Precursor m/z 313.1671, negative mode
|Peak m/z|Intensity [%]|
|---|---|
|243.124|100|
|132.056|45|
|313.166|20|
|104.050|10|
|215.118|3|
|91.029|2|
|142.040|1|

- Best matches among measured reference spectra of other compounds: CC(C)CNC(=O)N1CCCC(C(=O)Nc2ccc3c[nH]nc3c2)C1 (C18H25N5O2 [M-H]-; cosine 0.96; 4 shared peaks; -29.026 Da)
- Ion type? [M-H]-
- Composition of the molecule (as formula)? C17H22N4O2
- Top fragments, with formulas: 243.124 C13H15N4O-; 215.118 C13H15N2O-; 132.056 C7H6N3-; 104.050 C7H6N-
- Proposed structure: CCCC(=O)N1CCCCC1C(=O)Nc1ccc2c[nH]nc2c1
- Instrument: Bruker timsTOF Pro 2
- Which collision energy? stepped 20/40/60 eV
- CCS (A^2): 202.3
